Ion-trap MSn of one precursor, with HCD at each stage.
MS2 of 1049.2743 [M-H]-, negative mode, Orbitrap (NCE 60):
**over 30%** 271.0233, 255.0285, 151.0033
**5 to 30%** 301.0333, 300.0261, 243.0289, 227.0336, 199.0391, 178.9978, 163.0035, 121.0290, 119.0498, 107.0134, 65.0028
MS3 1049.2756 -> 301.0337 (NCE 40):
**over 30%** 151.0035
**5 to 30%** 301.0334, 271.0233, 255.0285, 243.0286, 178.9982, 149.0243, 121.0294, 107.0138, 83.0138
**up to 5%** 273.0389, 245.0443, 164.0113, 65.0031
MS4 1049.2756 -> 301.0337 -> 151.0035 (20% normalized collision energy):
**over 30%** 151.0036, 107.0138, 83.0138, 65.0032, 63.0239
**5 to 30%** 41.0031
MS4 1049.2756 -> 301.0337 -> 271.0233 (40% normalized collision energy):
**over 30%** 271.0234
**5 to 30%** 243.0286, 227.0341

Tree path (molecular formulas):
C47H53O27- -(C32H44O20)-> C15H9O7- -(CH2O)-> C14H7O6-
Formula	C47H54O27
Class	Flavonoid glycosides
Np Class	Shikimates and Phenylpropanoids > Flavonoids
Smiles	CC1OC(OCC2OC(Oc3c(-c4ccc(O)c(O)c4)oc4cc(O)cc(O)c4c3=O)C(OC(=O)C=Cc3ccc(O)cc3)C(OC3OCC(O)C(O)C3O)C2O)C(O)C(OC2OC(CO)C(O)C(O)C2O)C1O
Name	Camelliquercetiside A
Reported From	Camellia sinensis
